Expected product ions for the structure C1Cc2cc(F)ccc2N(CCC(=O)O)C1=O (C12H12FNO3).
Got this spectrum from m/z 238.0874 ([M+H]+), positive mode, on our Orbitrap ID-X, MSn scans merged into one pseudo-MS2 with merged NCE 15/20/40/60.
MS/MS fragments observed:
150.0713/100 [C9H9FN+]
178.0664/80 [C10H9FNO+]
220.0771/57 [C12H11FNO2+]
55.0178/32 [C3H3O+]
166.0663/27 [C9H9FNO+]
135.0479/26 [C8H6FN+]
103.0542/23 [C8H7+]
130.0651/21 [C9H8N+]
107.0291/10 [C7H4F+]
108.0370/8 [C7H5F+]
124.0557/8 [C7H7FN+]
77.0385/5 [C6H5+]
123.0604/4 [C8H8F+]
148.0557/4 [C9H7FN+]
95.0491/4
133.0448/4 [C9H6F+]
